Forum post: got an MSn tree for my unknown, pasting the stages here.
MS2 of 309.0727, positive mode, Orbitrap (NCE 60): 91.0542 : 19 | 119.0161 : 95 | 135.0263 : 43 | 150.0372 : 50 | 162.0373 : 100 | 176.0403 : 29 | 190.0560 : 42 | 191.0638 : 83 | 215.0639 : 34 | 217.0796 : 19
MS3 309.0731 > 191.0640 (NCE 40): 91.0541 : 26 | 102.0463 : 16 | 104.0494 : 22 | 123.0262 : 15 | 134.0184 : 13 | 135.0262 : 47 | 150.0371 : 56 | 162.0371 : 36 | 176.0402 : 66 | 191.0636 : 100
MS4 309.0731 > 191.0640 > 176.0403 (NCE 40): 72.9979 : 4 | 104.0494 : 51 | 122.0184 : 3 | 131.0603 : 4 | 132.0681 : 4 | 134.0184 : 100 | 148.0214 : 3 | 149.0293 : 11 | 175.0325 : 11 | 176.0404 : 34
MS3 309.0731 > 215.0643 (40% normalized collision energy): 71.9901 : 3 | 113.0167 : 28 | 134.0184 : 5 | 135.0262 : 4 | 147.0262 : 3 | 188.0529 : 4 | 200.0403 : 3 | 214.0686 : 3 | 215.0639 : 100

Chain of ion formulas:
C14H17N2O2S2+ -(C4H6O2S)-> C10H11N2S+ -(CH3)-> C9H8N2S+
C14H17N2O2S2+ -(C2H6O2S)-> C12H11N2S+
{"adduct": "[M+H]+", "formula": "C14H16N2O2S2", "class": "Organonitrogen compounds / Amines", "smiles": "CN(c1nc(-c2ccccc2)cs1)C1CCS(=O)(=O)C1"}
